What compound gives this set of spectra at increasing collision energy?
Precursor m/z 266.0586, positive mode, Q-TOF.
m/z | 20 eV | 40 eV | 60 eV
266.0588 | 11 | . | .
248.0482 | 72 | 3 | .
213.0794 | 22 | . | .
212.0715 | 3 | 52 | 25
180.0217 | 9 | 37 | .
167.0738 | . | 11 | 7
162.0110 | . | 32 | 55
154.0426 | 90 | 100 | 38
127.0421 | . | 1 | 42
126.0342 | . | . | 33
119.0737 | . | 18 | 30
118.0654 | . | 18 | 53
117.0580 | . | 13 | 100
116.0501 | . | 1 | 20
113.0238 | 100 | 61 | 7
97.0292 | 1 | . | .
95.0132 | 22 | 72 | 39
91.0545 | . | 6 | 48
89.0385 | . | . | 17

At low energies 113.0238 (C5H5O3+) dominates the spectrum; 117.0580 (C8H7N+) does so at high energies.
Which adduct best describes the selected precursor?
[M+H]+
Major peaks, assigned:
248.0482 C13H11ClNO2+; 213.0794 C13H11NO2+; 212.0715 C13H10NO2+; 180.0217 C9H7ClNO+; 167.0738 C12H9N+; 162.0110 C9H5ClN+; 154.0426 C8H9ClN+; 127.0421 C9H5N+
Which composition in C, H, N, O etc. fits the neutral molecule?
C13H12ClNO3
Annotated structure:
O=C(O)C1(C(=O)N2CCc3c(Cl)cccc32)CC1
